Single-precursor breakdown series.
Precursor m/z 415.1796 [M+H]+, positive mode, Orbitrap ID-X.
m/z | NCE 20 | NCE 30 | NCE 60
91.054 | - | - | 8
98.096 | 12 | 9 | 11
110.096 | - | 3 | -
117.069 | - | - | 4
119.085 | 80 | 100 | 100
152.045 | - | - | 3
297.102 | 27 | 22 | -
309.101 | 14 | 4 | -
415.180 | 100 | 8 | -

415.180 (C21H27N4O3S+) dominates at low energy and 119.085 (C9H11+) at high energy.
Question: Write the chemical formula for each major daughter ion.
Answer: 309.101 C13H17N4O3S+; 297.102 C12H17N4O3S+; 119.085 C9H11+; 98.096 C6H12N+
Question: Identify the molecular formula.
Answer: C21H26N4O3S
Question: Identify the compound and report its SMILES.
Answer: Cc1ccc(C)c(Cn2nc3c(S(=O)(=O)N4CCCCCC4)cccn3c2=O)c1
